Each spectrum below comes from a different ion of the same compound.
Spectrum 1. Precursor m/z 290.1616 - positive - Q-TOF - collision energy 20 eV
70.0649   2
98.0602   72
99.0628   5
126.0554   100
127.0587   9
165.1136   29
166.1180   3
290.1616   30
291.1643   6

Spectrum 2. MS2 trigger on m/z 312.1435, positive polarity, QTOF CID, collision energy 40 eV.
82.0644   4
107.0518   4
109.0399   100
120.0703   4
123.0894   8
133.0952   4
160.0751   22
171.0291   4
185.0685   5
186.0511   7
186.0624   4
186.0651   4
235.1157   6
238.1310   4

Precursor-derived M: 289.1543 from 290.1616 as [M+H]+; 289.1543 from 312.1435 as [M+Na]+.
Formula	C14H19N5O2
Fragments	from the [M+Na]+ precursor, 120.0703 C7H8N2+, 109.0399 C5H5N2O+
Smiles	c1cnc(N2CCN(C(=O)CN3CCCC3=O)CC2)nc1
